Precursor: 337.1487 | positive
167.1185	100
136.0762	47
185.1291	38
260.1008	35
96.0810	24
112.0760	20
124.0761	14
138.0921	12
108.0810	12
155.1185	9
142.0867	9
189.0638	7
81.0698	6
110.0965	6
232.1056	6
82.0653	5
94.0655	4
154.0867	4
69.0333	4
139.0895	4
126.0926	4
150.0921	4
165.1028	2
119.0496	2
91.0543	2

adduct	[M+H]+
formula	C13H19F3N4O3
fragments	260.1008 C11H13F3N3O+, 185.1291 C9H17N2O2+, 136.0762 C8H10NO+, 112.0760 C6H10NO+, 96.0810 C6H10N+
smiles	CNC(=O)CC1(O)CCCN(Cc2nc(CC(F)(F)F)no2)C1
instrument	Bruker timsTOF Pro 2
collision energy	40 eV
ccs	170.1
